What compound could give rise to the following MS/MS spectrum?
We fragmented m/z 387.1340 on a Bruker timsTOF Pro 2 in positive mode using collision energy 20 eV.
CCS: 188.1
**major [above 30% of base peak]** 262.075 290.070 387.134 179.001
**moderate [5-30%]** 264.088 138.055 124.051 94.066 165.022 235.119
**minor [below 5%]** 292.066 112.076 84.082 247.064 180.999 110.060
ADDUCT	[M+H]+
NEUTRAL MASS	386.1258
PRECURSOR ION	C18H20ClN6O2+
FRAGMENTS	290.070 C14H13ClN3O2+; 262.075 C13H13ClN3O+; 179.001 C8H4ClN2O+; 124.051 C5H6N3O+; 94.066 C6H8N+
DIAGNOSTIC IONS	84.082 = tetrahydropyridinium (piperidine type)
FORMULA	C18H19ClN6O2
RDBE	12
GROUPS	urea; benzene ring; piperidine; pyrazole; aryl chloride
SMILES	Cn1cc(NC(=O)N2CCCC(c3nc(-c4ccc(Cl)cc4)no3)C2)cn1
